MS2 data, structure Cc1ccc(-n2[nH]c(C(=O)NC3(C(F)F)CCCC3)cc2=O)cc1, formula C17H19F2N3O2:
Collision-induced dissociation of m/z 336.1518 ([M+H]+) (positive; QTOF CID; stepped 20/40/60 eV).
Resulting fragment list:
201.0669 (100, C11H9N2O2+), 336.1523 (12, C17H20F2N3O2+), 146.0617 (5), 77.0398 (3), 130.0660 (3, C6H9FNO+), 79.0557 (3), 219.0776 (2), 91.0553 (2), 106.0662 (2), 158.0485 (2), 118.0660 (2)
CCS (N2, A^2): 184.0
